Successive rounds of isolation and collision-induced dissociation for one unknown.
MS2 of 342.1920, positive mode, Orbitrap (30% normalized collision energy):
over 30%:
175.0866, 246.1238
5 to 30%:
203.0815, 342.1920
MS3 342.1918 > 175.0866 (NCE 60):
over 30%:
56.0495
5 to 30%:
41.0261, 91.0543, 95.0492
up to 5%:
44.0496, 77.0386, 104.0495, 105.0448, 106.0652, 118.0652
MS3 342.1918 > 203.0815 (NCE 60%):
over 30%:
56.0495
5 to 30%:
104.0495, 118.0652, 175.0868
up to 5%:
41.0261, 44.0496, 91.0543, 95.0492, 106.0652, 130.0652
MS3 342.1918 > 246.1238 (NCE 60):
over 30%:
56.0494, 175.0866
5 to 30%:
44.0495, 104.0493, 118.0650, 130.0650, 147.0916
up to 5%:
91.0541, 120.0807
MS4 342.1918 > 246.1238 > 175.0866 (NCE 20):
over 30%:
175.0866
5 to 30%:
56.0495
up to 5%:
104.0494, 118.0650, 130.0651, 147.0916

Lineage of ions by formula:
C18H24N5O2+ -(C8H13N3O)-> C10H11N2O+
C18H24N5O2+ -(C7H13N3)-> C11H11N2O2+
C18H24N5O2+ -(C5H8N2)-> C13H16N3O2+ -(C3H5NO)-> C10H11N2O+
Fragmented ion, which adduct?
[M+H]+
What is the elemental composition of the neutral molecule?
C18H23N5O2
Structure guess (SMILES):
Cc1cc(C)n(CCNC(=O)CN2CCN(c3ccccc3)C2=O)n1
